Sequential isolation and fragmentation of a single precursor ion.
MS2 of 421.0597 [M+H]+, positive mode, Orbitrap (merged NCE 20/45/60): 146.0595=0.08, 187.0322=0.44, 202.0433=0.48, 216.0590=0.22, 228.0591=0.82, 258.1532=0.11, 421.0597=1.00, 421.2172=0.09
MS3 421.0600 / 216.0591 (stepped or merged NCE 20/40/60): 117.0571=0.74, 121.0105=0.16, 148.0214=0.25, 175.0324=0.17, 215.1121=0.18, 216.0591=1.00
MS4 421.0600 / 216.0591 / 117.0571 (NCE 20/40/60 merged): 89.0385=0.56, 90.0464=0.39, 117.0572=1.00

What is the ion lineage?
C18H15F2N4O2S2+, minus C7H5F2NO2S gives C11H10N3S+
Question: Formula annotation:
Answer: C18H14F2N4O2S2
Question: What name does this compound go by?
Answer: 3,5-DIFLUORO-N-({2-METHYL-6-PHENYLIMIDAZO[2,1-B][1,3,4]THIADIAZOL-5-YL}METHYL)BENZENE-1-SULFONAMIDE
Question: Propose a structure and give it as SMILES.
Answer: n1c(-c2ccccc2)c(CNS(=O)(=O)c2cc(F)cc(F)c2)n2nc(C)sc12
